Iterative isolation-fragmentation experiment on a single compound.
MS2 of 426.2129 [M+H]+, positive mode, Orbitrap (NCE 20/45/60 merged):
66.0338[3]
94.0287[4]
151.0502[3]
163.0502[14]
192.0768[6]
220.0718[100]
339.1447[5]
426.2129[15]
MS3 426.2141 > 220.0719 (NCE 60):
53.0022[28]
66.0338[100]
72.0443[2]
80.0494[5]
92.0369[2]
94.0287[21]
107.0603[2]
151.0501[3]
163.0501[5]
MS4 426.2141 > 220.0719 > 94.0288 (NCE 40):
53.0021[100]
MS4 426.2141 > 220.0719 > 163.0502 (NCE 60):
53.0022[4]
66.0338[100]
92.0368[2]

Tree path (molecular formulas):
C22H28N5O4+ -(C12H18N2O)-> C10H10N3O3+ -(C2H3NO)-> C8H7N2O2+
FORMULA	C22H27N5O4
SMILES	Cn1c(C(=O)Nc2ccc(CCN3CCOCC3)cc2)cc2c(=O)n(C)c(=O)n(C)c21
